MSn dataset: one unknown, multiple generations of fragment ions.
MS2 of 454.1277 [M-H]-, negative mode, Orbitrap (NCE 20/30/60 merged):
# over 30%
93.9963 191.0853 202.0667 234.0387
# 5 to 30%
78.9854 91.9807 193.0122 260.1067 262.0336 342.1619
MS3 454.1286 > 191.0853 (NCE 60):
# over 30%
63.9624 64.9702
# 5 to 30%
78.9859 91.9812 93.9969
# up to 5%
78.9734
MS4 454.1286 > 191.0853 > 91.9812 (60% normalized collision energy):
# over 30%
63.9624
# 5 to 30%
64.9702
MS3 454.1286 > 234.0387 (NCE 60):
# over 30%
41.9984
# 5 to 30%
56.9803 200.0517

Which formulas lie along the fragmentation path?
C20H25FN3O4S2- -(C13H10FNO2S)-> C7H15N2O2S- -(C6H13N)-> CH2NO2S-
Formula	C20H26FN3O4S2
Smiles	CS(=O)(=O)NCC1CCCCN1C(=O)C1CSC2(c3ccc(F)cc3)CCC(=O)N12
